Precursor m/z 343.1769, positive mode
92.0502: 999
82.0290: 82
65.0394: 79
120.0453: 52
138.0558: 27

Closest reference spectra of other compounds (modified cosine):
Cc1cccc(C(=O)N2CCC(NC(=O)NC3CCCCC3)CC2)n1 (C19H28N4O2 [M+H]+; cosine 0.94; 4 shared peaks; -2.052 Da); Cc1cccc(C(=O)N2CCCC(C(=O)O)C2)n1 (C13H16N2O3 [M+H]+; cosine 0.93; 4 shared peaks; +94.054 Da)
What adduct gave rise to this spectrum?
[M+H]+
From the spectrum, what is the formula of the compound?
C18H22N4O3
Q: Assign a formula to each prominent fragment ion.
120.0453 C7H6NO+, 92.0502 C6H6N+, 82.0290 C4H4NO+
Compound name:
1-[4-(5-ethyl-3-methyl-1,2-oxazole-4-carbonyl)piperazin-1-yl]-2-(pyridin-2-yl)ethan-1-one
Structure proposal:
CCc1onc(C)c1C(=O)N1CCN(C(=O)Cc2ccccn2)CC1
Instrument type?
Bruker timsTOF Pro 2
Energy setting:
60 eV
Collision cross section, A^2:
179.2
